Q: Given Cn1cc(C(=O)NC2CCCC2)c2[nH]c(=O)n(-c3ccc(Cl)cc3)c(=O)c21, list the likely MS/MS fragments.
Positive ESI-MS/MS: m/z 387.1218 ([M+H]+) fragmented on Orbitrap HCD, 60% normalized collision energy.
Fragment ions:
167.0451	100
302.0331	32 C14H9ClN3O3+
320.0435	26
149.0345	26 C7H5N2O2+
223.0743	6
94.0286	6
95.0603	3
121.0396	3
258.0435	3 C13H9ClN3O+
67.0177	2 C4H3O+
276.0537	2 C13H11ClN3O2+
174.0300	2 C8H4N3O2+
